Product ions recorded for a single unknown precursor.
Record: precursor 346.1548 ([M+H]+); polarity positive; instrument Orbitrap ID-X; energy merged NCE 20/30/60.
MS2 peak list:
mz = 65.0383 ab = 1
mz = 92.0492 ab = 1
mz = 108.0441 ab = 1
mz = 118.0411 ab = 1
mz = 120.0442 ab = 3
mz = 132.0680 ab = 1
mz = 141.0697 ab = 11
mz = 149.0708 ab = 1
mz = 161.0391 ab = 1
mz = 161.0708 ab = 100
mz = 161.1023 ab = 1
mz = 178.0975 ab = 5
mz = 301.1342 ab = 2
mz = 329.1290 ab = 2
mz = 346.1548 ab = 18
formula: C21H19N3O2
smiles: Cn1nc(CNC(=O)Cc2cccc3ccccc23)cc1-c1ccco1
